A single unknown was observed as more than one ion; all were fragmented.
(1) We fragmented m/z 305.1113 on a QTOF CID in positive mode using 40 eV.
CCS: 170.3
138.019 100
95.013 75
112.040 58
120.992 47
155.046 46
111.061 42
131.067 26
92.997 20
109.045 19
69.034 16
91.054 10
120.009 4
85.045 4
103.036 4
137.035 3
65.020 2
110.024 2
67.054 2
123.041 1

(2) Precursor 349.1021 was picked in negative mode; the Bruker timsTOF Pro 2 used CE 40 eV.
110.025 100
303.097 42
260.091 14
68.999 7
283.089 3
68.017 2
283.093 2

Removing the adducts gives 304.1040 from 305.1113 as [M+H]+; 304.1039 from 349.1021 as [M+HCOO]-.
1. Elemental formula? C13H15F3N2O3
2. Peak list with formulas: from the [M+HCOO]- precursor, 303.097 C13H14F3N2O3-, 260.091 C12H13F3NO2-, 110.025 C5H4NO2-
3. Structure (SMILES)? NC(=O)c1cc(C(=O)NC2CCCC(C(F)(F)F)C2)co1
